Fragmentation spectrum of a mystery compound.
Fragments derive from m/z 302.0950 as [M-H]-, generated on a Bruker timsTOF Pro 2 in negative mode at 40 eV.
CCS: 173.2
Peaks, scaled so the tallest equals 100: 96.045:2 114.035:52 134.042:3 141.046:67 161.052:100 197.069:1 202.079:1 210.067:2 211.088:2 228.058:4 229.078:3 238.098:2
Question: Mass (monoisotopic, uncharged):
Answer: 303.1019
Question: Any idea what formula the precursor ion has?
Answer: C15H13FN3O3-
Question: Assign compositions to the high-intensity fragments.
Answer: 228.058 C12H7FN3O-; 161.052 C9H6FN2-; 141.046 C9H5N2-
Question: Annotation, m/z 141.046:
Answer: C9H5N2-
Question: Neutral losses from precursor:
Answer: C3H6O2 (C3H6O2 (methyl acetate or propionic acid)) to 228.058
Question: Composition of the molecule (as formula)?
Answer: C15H14FN3O3
Question: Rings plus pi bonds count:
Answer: 10
Question: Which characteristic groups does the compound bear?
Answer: carboxylic acid; amide; benzene ring; pyrrolidine; pyrazole; aryl fluoride
Question: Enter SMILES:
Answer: O=C(O)C1CCCN1C(=O)c1ccc(-n2cccn2)c(F)c1
Question: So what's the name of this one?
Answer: (2R)-1-[3-fluoro-4-(1H-pyrazol-1-yl)benzoyl]pyrrolidine-2-carboxylic acid
